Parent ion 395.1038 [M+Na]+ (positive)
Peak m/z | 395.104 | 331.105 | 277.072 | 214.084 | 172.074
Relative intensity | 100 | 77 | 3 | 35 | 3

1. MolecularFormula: C19H20N2O4S
2. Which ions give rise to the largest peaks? 331.105 C18H16N2NaO3+, 214.084 C11H13NNaO2+, 172.074 C9H11NNaO+
3. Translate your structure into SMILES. c1cc(COc2ccccc2C#N)oc1C(=O)NCC1(S(C)=O)CCC1
4. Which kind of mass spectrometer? Bruker timsTOF Pro 2
5. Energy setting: 20 eV
6. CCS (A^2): 188.6
